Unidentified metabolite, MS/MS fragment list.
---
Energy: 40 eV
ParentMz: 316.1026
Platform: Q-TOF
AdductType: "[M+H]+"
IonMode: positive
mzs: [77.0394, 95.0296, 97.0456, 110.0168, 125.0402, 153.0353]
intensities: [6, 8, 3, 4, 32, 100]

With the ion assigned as [M+H]+, the free molecule has mass 316.1026 - 1.0073 = 315.0953.
Of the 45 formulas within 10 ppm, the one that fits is C14H18FNO4S (+4.0 ppm, RDBE 6).
Identify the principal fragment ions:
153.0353 C8H6FO2+, loss of C6H13NO2S
125.0402 C7H6FO+, loss of C7H13NO3S
110.0168 C6H3FO+, loss of C8H16NO3S
95.0296 C6H4F+, loss of C8H15NO4S
Substructure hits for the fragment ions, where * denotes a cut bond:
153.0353 *C(=O)c1ccc(F)c(OC)c1
125.0402 *c1ccc(F)c(OC)c1
110.0168 *Oc1cc(*)ccc1F
95.0296 *c1ccc(F)c(*)c1
Structure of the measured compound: N-[(1,1-dioxo-1lambda6-thiolan-3-yl)methyl]-4-fluoro-3-methoxy-N-methylbenzamide, C14H18FNO4S, COc1cc(C(=O)N(C)CC2CCS(=O)(=O)C2)ccc1F.
Closely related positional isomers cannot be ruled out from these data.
